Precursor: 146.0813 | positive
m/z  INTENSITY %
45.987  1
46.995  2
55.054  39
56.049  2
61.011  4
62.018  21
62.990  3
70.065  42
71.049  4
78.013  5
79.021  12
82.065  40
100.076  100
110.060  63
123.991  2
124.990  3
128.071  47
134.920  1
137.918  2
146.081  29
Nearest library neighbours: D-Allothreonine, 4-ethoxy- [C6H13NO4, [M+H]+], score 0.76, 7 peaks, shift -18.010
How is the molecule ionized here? [M+H]+
Which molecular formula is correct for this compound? C6H11NO3
Instrument: Orbitrap ID-X
Energy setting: NCE 20
